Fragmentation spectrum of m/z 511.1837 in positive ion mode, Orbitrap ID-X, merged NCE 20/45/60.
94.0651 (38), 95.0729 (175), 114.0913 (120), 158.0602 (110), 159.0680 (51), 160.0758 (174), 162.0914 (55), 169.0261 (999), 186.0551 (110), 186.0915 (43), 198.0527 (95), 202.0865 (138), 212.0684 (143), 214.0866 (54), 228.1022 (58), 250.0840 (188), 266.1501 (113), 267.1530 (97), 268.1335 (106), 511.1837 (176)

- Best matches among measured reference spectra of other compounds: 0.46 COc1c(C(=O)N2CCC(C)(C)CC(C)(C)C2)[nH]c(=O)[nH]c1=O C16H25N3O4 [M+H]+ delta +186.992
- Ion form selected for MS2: [M+H]+
- Empirical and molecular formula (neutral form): C28H25F3N2O4
- Fragmentation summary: 250.0840 C14H11F3N+, 212.0684 C11H9F3N+, 202.0865 C12H12NO2+, 186.0551 C11H8NO2+, 169.0261 C9H4F3+, 160.0758 C10H10NO+, 114.0913 C6H12NO+, 95.0729 C6H9N+
- Predicted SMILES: COc1ccc2nccc(C(=O)CCC3CCN(CC#Cc4cc(F)cc(F)c4F)CC3C(=O)O)c2c1
